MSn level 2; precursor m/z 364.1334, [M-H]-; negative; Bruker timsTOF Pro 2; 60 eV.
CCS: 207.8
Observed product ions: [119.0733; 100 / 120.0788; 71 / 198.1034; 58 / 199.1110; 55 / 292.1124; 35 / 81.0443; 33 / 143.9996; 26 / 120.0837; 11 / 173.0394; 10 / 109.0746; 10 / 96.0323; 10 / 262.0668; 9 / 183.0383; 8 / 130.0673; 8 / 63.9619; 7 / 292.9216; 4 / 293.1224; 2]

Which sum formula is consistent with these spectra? C17H23N3O4S. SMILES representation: C(C)n1cc(S(=O)(=O)N(CCC(=O)O)c2cc(C)cc(C)c2)nc1C. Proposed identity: 3-[N-(3,5-dimethylphenyl)-1-ethyl-2-methyl-1H-imidazole-4-sulfonamido]propanoic acid.
